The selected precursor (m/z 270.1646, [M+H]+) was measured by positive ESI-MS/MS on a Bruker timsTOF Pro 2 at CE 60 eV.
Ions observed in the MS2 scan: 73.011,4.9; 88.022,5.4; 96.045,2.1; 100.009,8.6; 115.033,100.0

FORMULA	C13H23N3OS
GROUPS	amide
SMILES	CCc1nnc(C(=O)N(CC)CC(CC)CC)s1
